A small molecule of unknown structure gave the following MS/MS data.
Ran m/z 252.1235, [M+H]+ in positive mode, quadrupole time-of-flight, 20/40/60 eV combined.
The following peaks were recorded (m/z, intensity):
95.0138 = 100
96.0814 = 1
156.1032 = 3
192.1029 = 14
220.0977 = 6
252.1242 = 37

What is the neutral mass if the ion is [M+H]+? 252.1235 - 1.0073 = 251.1162 Da.
9 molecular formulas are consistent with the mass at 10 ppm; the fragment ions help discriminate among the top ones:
C13H17NO4 +1.9 ppm, 100%
C10H18FNO5 -2.7 ppm, 19%
C8H18ClN5O2 +5.3 ppm, 19%
C7H18N5O3P +6.0 ppm, 17%
Fragment-based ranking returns C13H17NO4; error = +1.9 ppm, RDBE = 6.
Fragment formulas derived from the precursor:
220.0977 C12H14NO3+, loss of methanol (CH4O)
192.1029 C11H14NO2+, loss of C2H4O2
95.0138 C5H3O2+, loss of C8H15NO2
What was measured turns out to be COC(=O)C1CCN(C(=O)c2ccoc2)CC1C, i.e. C13H17NO4.
